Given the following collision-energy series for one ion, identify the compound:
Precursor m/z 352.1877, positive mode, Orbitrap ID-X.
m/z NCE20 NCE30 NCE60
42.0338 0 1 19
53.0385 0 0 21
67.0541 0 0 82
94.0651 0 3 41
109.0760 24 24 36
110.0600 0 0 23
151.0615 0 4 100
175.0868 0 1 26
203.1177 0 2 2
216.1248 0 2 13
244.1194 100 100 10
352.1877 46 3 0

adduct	[M+H]+
formula	C18H21N7O
smiles	Cc1ccc(NC(=O)C2CCCN(c3ncnc4c3cnn4C)C2)nc1
